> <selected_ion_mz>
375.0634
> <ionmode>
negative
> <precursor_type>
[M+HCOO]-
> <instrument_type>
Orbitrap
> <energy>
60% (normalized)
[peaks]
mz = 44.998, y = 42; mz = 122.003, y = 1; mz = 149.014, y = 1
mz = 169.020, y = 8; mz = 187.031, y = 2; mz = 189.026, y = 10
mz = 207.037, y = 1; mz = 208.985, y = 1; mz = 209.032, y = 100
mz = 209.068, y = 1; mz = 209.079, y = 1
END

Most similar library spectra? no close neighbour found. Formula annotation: C14H13F3N2O2S. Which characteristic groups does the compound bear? sulfone; nitrile; benzene ring; indole; trifluoromethyl. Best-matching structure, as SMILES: CC(CS(C)(=O)=O)n1ccc2c(C(F)(F)F)c(C#N)ccc21.
